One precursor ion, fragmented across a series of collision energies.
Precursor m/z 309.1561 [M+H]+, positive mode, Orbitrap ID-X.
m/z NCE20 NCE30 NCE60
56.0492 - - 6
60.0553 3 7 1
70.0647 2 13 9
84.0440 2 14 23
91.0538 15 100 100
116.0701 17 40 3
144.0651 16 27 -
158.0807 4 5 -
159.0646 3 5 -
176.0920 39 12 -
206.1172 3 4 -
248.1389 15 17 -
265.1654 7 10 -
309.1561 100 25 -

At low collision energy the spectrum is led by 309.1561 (C14H21N4O4+); at high energy, 91.0538 (C7H7+) takes over.
1. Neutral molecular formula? C14H20N4O4
2. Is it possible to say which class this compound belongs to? Benzenoids > Benzene and substituted derivatives > Benzyloxycarbonyls
3. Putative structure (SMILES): NC(N)=NCCCC(NC(=O)OCc1ccccc1)C(=O)O
4. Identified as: (2S)-5-carbamimidamido-2-(phenylmethoxycarbonylamino)pentanoic acid
